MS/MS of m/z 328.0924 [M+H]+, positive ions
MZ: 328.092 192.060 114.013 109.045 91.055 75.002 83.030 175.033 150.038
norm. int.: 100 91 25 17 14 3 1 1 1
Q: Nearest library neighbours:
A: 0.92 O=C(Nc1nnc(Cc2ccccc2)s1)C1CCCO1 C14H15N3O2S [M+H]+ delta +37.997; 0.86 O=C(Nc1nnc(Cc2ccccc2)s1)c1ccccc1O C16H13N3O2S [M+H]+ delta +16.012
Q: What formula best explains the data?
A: C17H14FN3OS
Q: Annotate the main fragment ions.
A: 192.060 C9H10N3S+, 114.013 C3H4N3S+, 109.045 C7H6F+
Q: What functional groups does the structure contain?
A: amide, benzene ring, aryl fluoride
Q: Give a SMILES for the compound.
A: O=C(Cc1cccc(F)c1)Nc1nnc(Cc2ccccc2)s1
Q: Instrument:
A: Bruker timsTOF Pro 2
Q: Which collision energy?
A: stepped 20/40/60 eV
Q: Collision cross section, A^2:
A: 177.8
